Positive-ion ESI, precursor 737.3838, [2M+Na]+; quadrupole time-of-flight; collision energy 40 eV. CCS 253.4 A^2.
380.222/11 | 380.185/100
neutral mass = 357.1965
formula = C19H24FN5O
